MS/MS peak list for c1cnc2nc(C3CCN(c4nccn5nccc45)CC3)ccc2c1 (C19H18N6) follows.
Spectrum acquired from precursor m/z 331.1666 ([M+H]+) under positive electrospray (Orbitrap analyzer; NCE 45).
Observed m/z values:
strong (>30%): 197.1073 171.0917
medium (5-30%): 331.1665 131.0603
weak (<5%): 132.0681 200.1056 169.0761 195.0917 183.0918 201.1134 147.0665 288.1246 182.0839
